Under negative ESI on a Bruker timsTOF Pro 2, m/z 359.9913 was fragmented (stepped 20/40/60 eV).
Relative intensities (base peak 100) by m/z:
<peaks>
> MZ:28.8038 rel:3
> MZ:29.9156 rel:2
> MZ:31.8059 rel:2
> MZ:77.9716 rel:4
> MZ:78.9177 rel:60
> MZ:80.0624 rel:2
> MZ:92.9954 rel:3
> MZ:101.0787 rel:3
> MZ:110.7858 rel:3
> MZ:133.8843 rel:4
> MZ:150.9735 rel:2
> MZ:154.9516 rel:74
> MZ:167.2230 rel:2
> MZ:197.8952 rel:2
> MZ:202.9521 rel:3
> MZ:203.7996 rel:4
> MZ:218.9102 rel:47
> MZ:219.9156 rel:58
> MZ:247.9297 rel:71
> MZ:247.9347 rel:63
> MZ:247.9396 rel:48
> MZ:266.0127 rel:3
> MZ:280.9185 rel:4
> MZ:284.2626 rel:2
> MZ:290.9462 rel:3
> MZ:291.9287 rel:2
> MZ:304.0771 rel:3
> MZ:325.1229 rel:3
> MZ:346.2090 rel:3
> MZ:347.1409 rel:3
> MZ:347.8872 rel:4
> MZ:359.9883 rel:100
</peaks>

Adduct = [M-H]-
Neutral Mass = 360.9983
Formula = C13H16BrNO4S
Precursor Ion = C13H15BrNO4S-
Fragments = 218.9102 C6H4BrO2S-; 78.9177 Br-
Name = 3-bromo-4-[(1-cyclopropylethyl)(methyl)sulfamoyl]benzoic acid
Smiles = CC(C1CC1)N(C)S(=O)(=O)c1ccc(C(=O)O)cc1Br
